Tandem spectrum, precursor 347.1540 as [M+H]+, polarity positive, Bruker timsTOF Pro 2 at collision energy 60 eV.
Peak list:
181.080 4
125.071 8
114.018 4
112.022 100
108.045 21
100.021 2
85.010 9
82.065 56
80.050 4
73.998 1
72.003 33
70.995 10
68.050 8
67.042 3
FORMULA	C17H22N4O2S
SMILES	CC(=O)NCc1cc(OC2CCN(Cc3nc(C)cs3)C2)ccn1
